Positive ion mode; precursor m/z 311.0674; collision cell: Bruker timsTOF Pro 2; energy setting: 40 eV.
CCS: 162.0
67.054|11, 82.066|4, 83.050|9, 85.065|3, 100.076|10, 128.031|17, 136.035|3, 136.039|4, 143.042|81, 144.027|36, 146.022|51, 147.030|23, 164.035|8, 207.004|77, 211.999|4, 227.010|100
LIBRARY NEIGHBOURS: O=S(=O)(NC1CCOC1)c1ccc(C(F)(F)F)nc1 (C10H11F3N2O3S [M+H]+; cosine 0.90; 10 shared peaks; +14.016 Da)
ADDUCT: [M+H]+
CANDIDATE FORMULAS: C11H13F3N2O3S (+0.7 ppm), C7H12F2N8S2 (+2.2 ppm), C10H16Cl2F4N2 (-8.2 ppm), C21H10O3 (-9.3 ppm), C9H17ClF2O7 (-9.6 ppm); 79 CHNOPSFCl formulas within 10 ppm
FORMULA: C11H13F3N2O3S
FRAGMENTS: 227.010 C6H6F3N2O2S+, 211.999 C6H5F3NO2S+, 207.004 C6H5F2N2O2S+, 146.022 C6H3F3N+, 100.076 C5H10NO+, 83.050 C5H7O+, 82.066 C5H8N+, 67.054 C5H7+
SMILES: O=S(=O)(NC1CCCOC1)c1ccc(C(F)(F)F)nc1
